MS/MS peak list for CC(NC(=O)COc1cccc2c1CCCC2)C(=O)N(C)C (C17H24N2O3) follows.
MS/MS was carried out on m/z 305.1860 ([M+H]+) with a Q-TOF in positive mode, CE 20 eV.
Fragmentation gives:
161.0965	7 C11H13O+
189.0912	5 C12H13O2+
232.1337	100 C14H18NO2+
260.1284	12 C15H18NO3+
Collision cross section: 178.4
